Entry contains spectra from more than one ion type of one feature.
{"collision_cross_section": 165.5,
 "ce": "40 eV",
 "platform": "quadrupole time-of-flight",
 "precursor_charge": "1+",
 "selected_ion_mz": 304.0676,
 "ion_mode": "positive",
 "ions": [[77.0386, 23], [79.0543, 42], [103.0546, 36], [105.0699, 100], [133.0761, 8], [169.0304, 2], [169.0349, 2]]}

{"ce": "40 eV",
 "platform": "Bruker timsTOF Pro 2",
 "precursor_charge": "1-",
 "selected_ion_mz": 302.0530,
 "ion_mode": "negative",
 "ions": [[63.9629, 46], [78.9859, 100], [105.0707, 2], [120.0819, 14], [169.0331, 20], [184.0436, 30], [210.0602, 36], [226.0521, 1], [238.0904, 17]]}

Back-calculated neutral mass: 303.0603 from 304.0676 as [M+H]+; 303.0603 from 302.0530 as [M-H]-.
FORMULA	C12H17NO4S2
FRAGMENTS	from the [M-H]- precursor, 210.0602 C10H12NO2S-; 184.0436 C8H10NO2S-; 169.0331 C8H9O2S-; 78.9859 CH3O2S-; 63.9629 O2S-
SMILES	CCc1ccc(S(=O)(=O)NC2CCS(=O)(=O)C2)cc1
